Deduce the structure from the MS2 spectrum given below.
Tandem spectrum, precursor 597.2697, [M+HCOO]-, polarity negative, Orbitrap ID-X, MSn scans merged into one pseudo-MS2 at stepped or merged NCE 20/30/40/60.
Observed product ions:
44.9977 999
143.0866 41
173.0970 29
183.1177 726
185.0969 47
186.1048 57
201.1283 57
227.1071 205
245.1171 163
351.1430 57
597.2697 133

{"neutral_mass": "552.2723", "precursor_ion": "C33H41O10-", "fragments": "245.1171 C15H17O3-; 227.1071 C15H15O2-; 186.1048 C13H14O-; 183.1177 C14H15-; 44.9977 CHO2-", "formula": "C32H40O8", "rdbe": "13", "class": "Lipids and lipid-like molecules / Prenol lipids", "np_class": "Terpenoids > Sesquiterpenoids > Cycloeudesmane sesquiterpenoids", "groups": "ester; lactone; alcohol", "smiles": "C=C1C(=O)OC2C1CCC(C)(O)C13C=CC(C)(C21)C1(C3)C(=O)OC2C3C(C)=CCC3C(C)(O)CC(OC(C)=O)C21", "name": "Handelin", "main_family": "Asteraceae"}
